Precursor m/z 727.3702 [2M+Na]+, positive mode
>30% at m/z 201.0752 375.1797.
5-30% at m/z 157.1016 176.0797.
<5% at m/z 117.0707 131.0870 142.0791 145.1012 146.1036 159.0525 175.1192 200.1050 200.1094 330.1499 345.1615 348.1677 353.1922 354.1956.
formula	C20H24N4O2
fragments	375.1797 C20H24N4NaO2+; 201.0752 C8H10N4NaO+; 157.1016 C12H13+
smiles	Cc1ccc(C2(c3noc(-c4cc(C(C)C)[nH]n4)n3)CCOCC2)cc1
instrument	Bruker timsTOF Pro 2
collision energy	60 eV
ccs	288.9
